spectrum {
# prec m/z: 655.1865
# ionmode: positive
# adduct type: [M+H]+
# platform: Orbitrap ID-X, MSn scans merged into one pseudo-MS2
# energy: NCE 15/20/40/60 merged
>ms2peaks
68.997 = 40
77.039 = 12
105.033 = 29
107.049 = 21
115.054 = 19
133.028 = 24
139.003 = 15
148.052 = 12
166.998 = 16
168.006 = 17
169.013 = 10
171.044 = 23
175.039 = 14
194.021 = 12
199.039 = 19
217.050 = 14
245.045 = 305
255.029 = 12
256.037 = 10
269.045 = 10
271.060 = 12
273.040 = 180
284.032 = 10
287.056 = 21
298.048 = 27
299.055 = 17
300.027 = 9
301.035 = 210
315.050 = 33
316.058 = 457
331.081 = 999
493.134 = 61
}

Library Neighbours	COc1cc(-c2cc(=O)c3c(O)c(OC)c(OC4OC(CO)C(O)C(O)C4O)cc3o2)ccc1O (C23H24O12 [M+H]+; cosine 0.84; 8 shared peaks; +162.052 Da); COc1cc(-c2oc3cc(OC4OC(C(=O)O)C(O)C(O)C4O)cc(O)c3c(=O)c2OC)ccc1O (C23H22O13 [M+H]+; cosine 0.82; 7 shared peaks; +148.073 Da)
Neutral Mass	654.1796
Formula	C29H34O17
Fragments	493.134 C23H25O12+; 331.081 C17H15O7+; 316.058 C16H12O7+; 245.045 C13H9O5+; 68.997 C3HO2+
Neutral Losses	C6H10O5 (an anhydrohexose) to 493.134
Smiles	c1(-c2coc3cc(OC)c(O)c(OC)c3c2=O)ccc(OC2OC(COC3OC(CO)C(O)C(O)C3O)C(O)C(O)C2O)c(O)c1
